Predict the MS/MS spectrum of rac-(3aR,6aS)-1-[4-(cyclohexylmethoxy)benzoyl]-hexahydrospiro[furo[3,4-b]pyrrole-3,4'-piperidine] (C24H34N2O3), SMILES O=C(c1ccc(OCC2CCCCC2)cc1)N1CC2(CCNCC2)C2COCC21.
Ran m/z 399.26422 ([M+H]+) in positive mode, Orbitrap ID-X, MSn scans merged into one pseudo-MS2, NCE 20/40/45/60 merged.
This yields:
- Small, below 5%: 97.10104 / 93.03339
- Medium, 5-30%: 111.04393 / 55.05416 / 217.12232 / 399.26430
- Large, above 30% of base peak: 121.02824 / 65.03850
